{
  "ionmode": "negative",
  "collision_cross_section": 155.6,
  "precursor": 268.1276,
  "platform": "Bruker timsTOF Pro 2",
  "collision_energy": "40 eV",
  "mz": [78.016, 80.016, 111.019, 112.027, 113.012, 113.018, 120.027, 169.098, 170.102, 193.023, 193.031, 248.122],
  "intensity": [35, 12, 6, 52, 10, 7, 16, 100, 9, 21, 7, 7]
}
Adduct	[M-H]-
Neutral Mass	269.1351
Candidate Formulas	C10H18F3N3O2 (-0.9 ppm), C13H20FN3S (-4.9 ppm), C10H21F2N3OS (-9.2 ppm); 15 CHNOPSFCl formulas within 10 ppm
Formula	C10H18F3N3O2
Smiles	CC(C)(C)N(CC(N)=O)CC(=O)NCC(F)(F)F
